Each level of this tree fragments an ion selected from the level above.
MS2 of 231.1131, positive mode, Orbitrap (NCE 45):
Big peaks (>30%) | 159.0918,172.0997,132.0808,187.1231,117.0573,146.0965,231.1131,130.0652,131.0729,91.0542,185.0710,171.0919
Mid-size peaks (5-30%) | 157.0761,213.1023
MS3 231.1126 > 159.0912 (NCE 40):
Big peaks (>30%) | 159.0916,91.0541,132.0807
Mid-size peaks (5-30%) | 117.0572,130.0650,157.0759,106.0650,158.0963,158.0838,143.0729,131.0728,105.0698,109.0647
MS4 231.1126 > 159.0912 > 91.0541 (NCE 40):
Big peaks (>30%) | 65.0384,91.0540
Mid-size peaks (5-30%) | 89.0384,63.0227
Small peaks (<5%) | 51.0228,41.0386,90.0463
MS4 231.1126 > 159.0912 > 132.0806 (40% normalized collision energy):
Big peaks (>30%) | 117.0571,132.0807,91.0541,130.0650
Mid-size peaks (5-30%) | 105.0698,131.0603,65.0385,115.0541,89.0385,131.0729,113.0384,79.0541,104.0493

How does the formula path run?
C13H15N2O2+ -(C3H4O2)-> C10H11N2+ -(C3H4N2)-> C7H7+
C13H15N2O2+ -(C3H4O2)-> C10H11N2+ -(CHN)-> C9H10N+
Adduct: [M+H]+. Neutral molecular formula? C13H14N2O2. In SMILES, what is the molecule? c1cc(C)ccc1-n1ncc(C(=O)O)c1CC.
